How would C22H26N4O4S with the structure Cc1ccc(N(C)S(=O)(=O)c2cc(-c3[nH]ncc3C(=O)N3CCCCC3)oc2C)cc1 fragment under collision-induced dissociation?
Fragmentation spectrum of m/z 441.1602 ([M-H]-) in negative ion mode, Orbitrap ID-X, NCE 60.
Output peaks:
172.0270	999
145.0399	444
176.0708	261
257.1159	218
144.0320	202
204.0765	114	C10H10N3O2-
256.1081	86	C14H14N3O2-
173.0353	77
120.0813	73	C8H10N-
258.1232	67	C14H16N3O2-
214.0973	62	C12H12N3O-
160.0635	57	C9H8N2O-
